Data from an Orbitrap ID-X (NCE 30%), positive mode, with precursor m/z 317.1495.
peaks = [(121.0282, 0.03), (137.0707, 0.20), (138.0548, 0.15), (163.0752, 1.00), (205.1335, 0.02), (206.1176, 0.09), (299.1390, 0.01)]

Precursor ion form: [M+H]+. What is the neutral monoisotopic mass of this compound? 316.1423. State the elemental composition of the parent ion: C17H21N2O4+. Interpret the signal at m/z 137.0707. C7H9N2O+. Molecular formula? C17H20N2O4. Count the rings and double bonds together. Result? 9. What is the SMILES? CCCOc1cccc(C(=O)NCCNC(=O)c2ccco2)c1.
